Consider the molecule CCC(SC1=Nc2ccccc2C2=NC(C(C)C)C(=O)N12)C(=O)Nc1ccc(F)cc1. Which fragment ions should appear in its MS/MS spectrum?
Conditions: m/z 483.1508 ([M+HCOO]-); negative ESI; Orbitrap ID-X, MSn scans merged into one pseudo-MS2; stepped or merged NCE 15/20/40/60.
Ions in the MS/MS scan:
41.9984 22
57.9756 55
176.0286 38
199.0386 55
210.0387 36
215.0158 95
216.0236 43
226.0984 27
242.0932 93
253.0896 36
258.0704 430
291.0689 28
292.0768 44
300.1171 120
335.1311 999
437.1454 79
